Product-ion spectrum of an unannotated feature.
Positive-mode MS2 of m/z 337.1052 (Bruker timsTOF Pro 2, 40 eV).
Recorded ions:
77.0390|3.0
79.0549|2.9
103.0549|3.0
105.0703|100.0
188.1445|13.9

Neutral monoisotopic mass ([M+H]+): 337.1052 - 1.0073 = 336.0979 Da
93 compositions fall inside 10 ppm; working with C16H20N2O2S2 (+3.9 ppm; RDBE 8).
Fragment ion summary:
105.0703 C8H9+, loss of C8H12N2O2S2
77.0390 C6H5+, loss of C10H16N2O2S2; phenyl
Portions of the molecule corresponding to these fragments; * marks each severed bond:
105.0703 *Cc1ccccc1C
77.0390 *c1ccccc1*
This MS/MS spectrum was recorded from Cc1ccccc1CS(=O)(=O)N1CCCCC1c1nccs1, which has the formula C16H20N2O2S2.
